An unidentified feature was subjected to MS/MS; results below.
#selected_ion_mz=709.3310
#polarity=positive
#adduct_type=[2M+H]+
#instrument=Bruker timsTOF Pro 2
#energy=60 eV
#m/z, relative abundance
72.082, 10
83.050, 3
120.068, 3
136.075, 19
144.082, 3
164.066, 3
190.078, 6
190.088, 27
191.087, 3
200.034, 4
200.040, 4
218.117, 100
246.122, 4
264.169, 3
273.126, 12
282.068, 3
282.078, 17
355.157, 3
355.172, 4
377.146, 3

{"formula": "C17H26N2O4S", "smiles": "CCOc1ccc(S(=O)(=O)N(CC)CC)cc1NC(=O)C1CCC1"}
